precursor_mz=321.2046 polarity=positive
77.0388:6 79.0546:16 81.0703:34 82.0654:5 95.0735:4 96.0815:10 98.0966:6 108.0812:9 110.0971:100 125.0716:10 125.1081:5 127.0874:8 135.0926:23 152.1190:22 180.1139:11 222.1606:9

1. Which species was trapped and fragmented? [M+H]+
2. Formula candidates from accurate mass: C13H29N4O3P (-1.3 ppm), C17H27F3O2 (+3.2 ppm), C15H24N6O2 (+3.9 ppm), C19H28O4 (-4.5 ppm), C20H26F2O (+6.7 ppm); 18 CHNOPSFCl formulas within 10 ppm
3. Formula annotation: C15H24N6O2
4. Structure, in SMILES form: CC(C)c1nc(CNC2CCCCC2n2cc(CO)nn2)no1
5. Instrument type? Bruker timsTOF Pro 2
6. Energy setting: 40 eV
